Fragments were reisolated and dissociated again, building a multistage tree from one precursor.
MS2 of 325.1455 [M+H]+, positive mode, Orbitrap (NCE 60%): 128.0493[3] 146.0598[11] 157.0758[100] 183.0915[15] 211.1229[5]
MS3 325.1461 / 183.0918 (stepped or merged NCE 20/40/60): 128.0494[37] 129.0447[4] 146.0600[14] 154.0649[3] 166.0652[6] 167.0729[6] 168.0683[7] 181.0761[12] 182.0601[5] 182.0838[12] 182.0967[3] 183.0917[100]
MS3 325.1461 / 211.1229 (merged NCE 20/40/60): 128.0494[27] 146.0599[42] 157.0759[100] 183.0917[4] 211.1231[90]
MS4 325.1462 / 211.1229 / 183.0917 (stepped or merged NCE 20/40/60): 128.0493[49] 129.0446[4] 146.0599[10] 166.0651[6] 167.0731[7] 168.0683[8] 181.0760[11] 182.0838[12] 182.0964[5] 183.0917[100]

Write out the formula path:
C18H18FN4O+, minus C6H7FN2O gives C12H11N2+
C18H18FN4O+, minus C4H3FN2O gives C14H15N2+, minus C2H4 gives C12H11N2+
{"formula": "C18H17FN4O", "smiles": "c1ccc2ccc(N3CCC(Oc4ncc(F)cn4)CC3)nc2c1"}
